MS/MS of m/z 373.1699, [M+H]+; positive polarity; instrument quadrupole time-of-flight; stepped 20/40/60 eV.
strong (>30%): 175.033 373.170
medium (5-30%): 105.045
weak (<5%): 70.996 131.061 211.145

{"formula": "C19H24N4O2S", "smiles": "C1CCN(C(=O)C2(O)CCCN(Cc3cnc(-c4ccccn4)s3)C2)C1"}
